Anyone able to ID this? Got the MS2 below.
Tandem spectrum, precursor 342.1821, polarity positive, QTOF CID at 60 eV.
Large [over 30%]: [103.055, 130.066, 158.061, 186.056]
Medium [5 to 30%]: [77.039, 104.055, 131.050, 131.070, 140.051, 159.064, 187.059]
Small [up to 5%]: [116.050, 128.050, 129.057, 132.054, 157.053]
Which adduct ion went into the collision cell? [M+H]+. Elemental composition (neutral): C19H23N3O3. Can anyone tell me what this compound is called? 6-(furan-2-yl)-2-methyl-N-[3-oxo-3-(piperidin-1-yl)propyl]pyridine-3-carboxamide. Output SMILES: c1(-c2ccc(C(=O)NCCC(=O)N3CCCCC3)c(C)n2)ccco1.
